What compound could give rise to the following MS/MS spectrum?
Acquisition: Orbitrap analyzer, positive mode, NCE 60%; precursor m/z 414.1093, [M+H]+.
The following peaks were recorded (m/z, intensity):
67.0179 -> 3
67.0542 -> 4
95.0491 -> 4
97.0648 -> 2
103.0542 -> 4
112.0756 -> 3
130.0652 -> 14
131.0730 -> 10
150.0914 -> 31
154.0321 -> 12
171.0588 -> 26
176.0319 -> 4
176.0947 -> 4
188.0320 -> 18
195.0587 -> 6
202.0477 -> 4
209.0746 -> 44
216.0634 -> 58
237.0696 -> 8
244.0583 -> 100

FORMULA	C18H18F3N3O3S
SMILES	CC(C)c1cc(=O)n2c(n1)SCC2CC(=O)Nc1ccc(OC(F)(F)F)cc1
